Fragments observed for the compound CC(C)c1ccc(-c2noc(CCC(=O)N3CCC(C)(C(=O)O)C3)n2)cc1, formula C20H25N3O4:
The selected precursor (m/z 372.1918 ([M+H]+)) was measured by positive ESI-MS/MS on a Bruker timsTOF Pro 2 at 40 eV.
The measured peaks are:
84.0445  23 = C4H6NO+ | 84.0808  154 = C5H10N+ | 100.0395  26 = C4H6NO2+ | 112.0396  37 = C5H6NO2+ | 112.0758  56 = C6H10NO+ | 128.0710  203 = C6H10NO2+ | 130.0869  84 = C6H12NO2+ | 138.0922  39 = C8H12NO+ | 156.0662  45 = C7H10NO3+ | 156.1023  20 = C8H14NO2+ | 166.0870  116 = C9H12NO2+ | 173.0716  54 = C10H9N2O+ | 184.0975  389 = C9H14NO3+ | 212.0924  999
Collision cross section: 199.0
